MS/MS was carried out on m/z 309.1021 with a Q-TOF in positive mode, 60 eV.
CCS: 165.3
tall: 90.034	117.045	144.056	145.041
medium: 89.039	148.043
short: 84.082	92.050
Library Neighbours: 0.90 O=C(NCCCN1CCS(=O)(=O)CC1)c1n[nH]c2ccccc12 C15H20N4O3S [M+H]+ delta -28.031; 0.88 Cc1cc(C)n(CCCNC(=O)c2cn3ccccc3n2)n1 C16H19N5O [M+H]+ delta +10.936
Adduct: [M+H]+
Candidate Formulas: C13H22ClO4P (+1.3 ppm), C13H16N4O3S (+1.7 ppm), C7H18F2N4O5S (-5.8 ppm), C13H13FN4O4 (+8.9 ppm); 54 CHNOPSFCl formulas within 10 ppm
Formula: C13H16N4O3S
Fragments: 145.041 C8H5N2O+; 144.056 C8H6N3+; 117.045 C7H5N2+
Smiles: O=C(NCCN1CCCS1(=O)=O)c1n[nH]c2ccccc12
